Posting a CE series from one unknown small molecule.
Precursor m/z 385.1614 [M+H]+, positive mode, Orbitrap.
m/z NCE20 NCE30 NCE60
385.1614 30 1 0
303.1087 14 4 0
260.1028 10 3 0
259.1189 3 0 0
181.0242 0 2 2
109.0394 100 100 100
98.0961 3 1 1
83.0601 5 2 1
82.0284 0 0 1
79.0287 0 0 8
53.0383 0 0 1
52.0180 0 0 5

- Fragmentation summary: 303.1087 C14H15N4O4+; 109.0394 C5H5N2O+
- Which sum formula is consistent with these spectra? C18H20N6O4
- What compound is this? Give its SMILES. Cn1cc(C(=O)NCC2CCN(C(=O)c3ncoc3-c3ccon3)CC2)cn1
